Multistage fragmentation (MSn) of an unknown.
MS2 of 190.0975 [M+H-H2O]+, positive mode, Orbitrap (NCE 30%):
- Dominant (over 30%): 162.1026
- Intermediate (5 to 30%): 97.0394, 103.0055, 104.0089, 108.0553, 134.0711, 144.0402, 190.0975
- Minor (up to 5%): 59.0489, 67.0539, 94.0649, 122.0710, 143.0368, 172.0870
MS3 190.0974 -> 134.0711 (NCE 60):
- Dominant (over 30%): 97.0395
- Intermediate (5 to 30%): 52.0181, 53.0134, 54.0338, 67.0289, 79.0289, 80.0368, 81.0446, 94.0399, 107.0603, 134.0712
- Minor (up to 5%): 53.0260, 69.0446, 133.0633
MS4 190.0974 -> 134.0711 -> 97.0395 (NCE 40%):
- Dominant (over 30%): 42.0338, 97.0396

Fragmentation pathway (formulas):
C10H12N3O+ -(C3H4O)-> C7H8N3+
{"formula": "C10H13N3O2", "name": "1-(pyrimidin-2-yl)piperidine-3-carboxylic acid", "smiles": "C(=O)(O)C1CCCN(c2ncccn2)C1"}
